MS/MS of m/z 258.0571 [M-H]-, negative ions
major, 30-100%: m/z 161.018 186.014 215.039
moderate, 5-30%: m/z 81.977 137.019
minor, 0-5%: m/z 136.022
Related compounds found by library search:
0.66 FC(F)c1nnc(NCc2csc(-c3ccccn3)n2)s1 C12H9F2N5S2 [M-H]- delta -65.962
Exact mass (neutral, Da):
259.0640
Formula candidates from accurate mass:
C8H18ClNO4S (-0.5 ppm), C10H9N7S (+1.4 ppm), C7H10FN7OS (-3.0 ppm); 31 CHNOPSFCl formulas within 10 ppm
Predicted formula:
C10H9N7S
Any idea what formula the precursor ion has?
C10H8N7S-
Assign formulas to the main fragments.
161.018 C8H5N2S-; 81.977 C3NS-
Predicted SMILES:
n1nnc(NCc2csc(-c3ccccn3)n2)[nH]1
Which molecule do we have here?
N-{[2-(pyridin-2-yl)-1,3-thiazol-4-yl]methyl}-1H-1,2,3,4-tetrazol-5-amine
Instrument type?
Bruker timsTOF Pro 2
Collision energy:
40 eV
CCS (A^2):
165.3
